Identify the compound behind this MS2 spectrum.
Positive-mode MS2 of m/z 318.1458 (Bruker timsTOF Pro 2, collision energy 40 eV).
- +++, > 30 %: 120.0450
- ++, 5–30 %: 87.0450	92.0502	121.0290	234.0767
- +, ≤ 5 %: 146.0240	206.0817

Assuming [M+H]+, subtracting the adduct gives 318.1458 - 1.0073 = 317.1385 Da for the neutral.
Only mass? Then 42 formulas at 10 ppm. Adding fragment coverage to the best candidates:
C13H20FN3O5 -0.6 ppm, 97%
C9H19N9O2S +0.9 ppm, 99%
C16H19N3O4 +3.1 ppm, 100%
C11H20ClN7O2 +5.7 ppm, 99%
C10H20N7O3P +6.3 ppm, 99%
C16H19N3O4 explains the most fragment signal, so it is taken as the formula (+3.1 ppm, 9 rings plus double bonds).
Identify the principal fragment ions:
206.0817 C11H12NO3+, loss of C5H8N2O
120.0450 C7H6NO+, loss of C9H14N2O3
92.0502 C6H6N+, loss of C10H14N2O4
87.0450 C4H7O2+, loss of C12H13N3O2
Fragment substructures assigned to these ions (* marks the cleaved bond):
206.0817 *c1ccc(NC(=O)C2COCCO2)cc1
120.0450 *C(=O)Nc1ccc(*)cc1
92.0502 *Nc1ccc(*)cc1
87.0450 *C1COCCO1
Our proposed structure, O1CCOC(C(=O)Nc2ccc(-c3nc(C(C)C)no3)cc2)C1, matches the formula C16H19N3O4.
